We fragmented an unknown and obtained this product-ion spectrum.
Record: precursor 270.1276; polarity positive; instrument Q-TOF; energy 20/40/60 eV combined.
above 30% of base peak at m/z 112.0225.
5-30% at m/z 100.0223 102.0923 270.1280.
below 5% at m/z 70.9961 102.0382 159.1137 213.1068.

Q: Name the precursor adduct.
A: [M+H]+
Q: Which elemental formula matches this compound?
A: C12H19N3O2S
Q: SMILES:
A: Cc1ncc(CN(C)C(=O)NCC2CCCO2)s1
